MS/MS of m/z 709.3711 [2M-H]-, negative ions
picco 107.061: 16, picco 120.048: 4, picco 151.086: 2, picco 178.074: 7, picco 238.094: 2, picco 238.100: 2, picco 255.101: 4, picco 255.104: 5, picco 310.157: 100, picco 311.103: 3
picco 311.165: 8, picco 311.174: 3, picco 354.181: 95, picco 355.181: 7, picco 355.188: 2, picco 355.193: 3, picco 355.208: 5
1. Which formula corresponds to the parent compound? C20H25N3O3
2. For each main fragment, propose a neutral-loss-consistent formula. 354.181 C20H24N3O3-, 310.157 C18H20N3O2-, 107.061 C6H7N2-
3. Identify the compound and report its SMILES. CC1Cc2c(C(=O)NCc3ccccc3OCC3CC3)n[nH]c2C(C)O1
4. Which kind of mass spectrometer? Bruker timsTOF Pro 2
5. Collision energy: 60 eV
6. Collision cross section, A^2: 264.0
